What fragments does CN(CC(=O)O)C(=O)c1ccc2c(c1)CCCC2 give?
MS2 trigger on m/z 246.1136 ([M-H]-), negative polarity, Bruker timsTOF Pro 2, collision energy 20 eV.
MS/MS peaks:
30-100%: 200.108 246.113
5-30%: 131.086 185.085 202.124
0-5%: 184.113
CCS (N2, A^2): 178.8
